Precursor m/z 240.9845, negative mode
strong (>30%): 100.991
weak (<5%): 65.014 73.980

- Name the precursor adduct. [M-H]-
- Possible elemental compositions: C9H7ClN2O2S (+0.4 ppm), C7H9ClFO4P (+2.8 ppm), C5H5F3N4S2 (+4.1 ppm); 12 CHNOPSFCl formulas within 5 ppm
- Candidate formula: C9H7ClN2O2S
- Which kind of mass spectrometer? Orbitrap ID-X
- Collision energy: NCE 60
